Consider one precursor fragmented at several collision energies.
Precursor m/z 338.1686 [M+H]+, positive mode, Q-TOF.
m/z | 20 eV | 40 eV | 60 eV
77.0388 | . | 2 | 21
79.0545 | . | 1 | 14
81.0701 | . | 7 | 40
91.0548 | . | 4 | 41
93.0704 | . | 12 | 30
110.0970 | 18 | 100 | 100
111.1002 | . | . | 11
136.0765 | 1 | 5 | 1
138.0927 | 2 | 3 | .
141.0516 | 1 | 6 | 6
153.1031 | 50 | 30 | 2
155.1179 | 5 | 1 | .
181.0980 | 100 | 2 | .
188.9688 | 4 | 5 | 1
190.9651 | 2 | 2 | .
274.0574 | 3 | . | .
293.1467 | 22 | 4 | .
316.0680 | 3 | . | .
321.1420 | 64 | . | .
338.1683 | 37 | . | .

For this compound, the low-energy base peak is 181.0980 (C9H13N2O2+) and the high-energy base peak is 110.0970 (C7H12N+).
fragments: 321.1420 C17H19F2N2O2+, 293.1467 C16H19F2N2O+, 181.0980 C9H13N2O2+, 110.0970 C7H12N+, 93.0704 C7H9+, 91.0548 C7H7+, 81.0701 C6H9+, 79.0545 C6H7+
formula: C17H21F2N3O2
smiles: NC(=O)C12CCCC1CN(C(=O)NC(c1ccccc1)C(F)F)C2
name: rac-(3aR,6aR)-N2-(2,2-difluoro-1-phenylethyl)-octahydrocyclopenta[c]pyrrole-2,3a-dicarboxamide
